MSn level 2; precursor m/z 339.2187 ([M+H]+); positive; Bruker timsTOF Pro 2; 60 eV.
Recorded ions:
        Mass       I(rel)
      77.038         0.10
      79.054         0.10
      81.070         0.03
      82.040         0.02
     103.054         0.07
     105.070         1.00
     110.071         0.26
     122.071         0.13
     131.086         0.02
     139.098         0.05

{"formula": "C20H26N4O", "smiles": "Cc1ccccc1C1(C(=O)NCc2nnc3n2CCC3)CCCCC1"}
